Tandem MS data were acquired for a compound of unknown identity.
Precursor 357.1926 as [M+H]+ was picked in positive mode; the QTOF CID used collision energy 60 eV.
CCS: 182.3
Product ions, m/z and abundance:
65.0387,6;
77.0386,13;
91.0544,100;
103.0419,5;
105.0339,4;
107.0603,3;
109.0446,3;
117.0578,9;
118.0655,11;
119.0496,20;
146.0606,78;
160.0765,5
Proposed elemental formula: C19H24N4O3. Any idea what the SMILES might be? C1CC(NCc2ccc(OC)c(C#N)c2)C(c2cnn(CCOC)c2)O1.
